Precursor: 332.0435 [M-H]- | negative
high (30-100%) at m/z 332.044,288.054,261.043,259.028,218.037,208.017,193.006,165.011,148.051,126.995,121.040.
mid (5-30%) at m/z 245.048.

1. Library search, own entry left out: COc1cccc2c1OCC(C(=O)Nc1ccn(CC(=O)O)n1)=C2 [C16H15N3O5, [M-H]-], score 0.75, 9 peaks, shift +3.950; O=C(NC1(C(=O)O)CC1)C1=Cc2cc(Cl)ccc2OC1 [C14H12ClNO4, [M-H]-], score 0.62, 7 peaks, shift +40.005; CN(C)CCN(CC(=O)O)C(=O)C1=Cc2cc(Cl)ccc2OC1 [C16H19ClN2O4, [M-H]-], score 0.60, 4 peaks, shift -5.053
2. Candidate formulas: C15H12ClN3O4 (-2.6 ppm), C16H7N5O4 (+2.9 ppm), C16H15NO3S2 (+4.3 ppm), C17H8FN5S (+7.0 ppm); 83 CHNOPSFCl formulas within 10 ppm
3. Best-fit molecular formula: C15H12ClN3O4
4. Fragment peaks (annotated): 288.054 C14H11ClN3O2-, 259.028 C13H8ClN2O2-, 208.017 C10H7ClNO2-, 193.006 C10H6ClO2-, 165.011 C9H6ClO-, 148.051 C7H6N3O-, 126.995 C6H4ClO-
5. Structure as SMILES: C1(C(=O)Nc2ccn(CC(=O)O)n2)=Cc2cc(Cl)ccc2OC1
6. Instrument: Bruker timsTOF Pro 2
7. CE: 20/40/60 eV combined
8. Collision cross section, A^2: 187.3
